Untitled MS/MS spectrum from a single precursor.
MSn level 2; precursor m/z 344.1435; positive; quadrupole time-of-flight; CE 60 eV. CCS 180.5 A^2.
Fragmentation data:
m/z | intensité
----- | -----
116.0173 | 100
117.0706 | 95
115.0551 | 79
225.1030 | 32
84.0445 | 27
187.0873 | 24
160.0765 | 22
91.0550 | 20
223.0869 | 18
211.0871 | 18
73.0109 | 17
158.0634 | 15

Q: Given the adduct [M+H]+, what is the neutral mass? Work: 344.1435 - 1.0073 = 343.1362 Da.
Note: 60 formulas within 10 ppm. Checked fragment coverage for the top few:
C18H21N3O2S +2.3 ppm, 100%
C16H26NO3PS -2.6 ppm, 100%
C17H26ClNO2S -3.1 ppm, 100%
Fragment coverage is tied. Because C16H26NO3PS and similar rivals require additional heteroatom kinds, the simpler C18H21N3O2S is chosen (+2.3 ppm; RDBE 10).
Taking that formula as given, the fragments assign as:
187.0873 C11H11N2O+, loss of C7H11NOS
158.0634 C7H12NOS+, loss of C11H10N2O
116.0173 C4H6NOS+, loss of C14H16N2O
84.0445 C4H6NO+, loss of C14H16N2OS
73.0109 C3H5S+, loss of C15H17N3O2
Everything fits Cc1c(-c2ccccc2)[nH]c(SC2CCN(C(C)C)C2=O)nc1=O, a C18H21N3O2S molecule.
